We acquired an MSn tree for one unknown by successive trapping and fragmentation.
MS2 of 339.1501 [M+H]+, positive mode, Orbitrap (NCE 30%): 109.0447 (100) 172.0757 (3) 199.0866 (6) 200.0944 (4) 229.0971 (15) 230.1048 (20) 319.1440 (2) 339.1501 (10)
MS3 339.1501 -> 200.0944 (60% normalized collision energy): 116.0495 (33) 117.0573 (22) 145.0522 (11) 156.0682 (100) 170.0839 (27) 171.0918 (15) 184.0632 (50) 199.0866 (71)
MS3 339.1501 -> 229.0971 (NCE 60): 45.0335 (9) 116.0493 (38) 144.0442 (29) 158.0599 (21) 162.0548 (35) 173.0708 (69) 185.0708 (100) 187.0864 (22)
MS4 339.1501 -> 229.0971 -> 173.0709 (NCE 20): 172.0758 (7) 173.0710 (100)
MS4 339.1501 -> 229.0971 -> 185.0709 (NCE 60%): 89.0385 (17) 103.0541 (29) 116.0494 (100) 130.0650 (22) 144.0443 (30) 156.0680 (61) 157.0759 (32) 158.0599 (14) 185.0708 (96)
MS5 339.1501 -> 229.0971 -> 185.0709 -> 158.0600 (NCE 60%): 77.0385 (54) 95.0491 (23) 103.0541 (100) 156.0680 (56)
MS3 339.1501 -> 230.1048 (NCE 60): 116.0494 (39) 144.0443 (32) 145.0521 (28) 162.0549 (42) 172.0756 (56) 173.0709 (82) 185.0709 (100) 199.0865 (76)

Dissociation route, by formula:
C20H20FN2O2+ -(C8H8FO)-> C12H12N2O+
C20H20FN2O2+ -(C7H7F)-> C13H13N2O2+ -(C3H4O)-> C10H9N2O+
C20H20FN2O2+ -(C7H7F)-> C13H13N2O2+ -(C2H4O)-> C11H9N2O+ -(CHN)-> C10H8NO+
C20H20FN2O2+ -(C7H6F)-> C13H14N2O2+
Write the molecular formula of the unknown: C20H19FN2O2
Enter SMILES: Fc1ccc(COc2cccc3ccc(N4CCOCC4)nc23)cc1
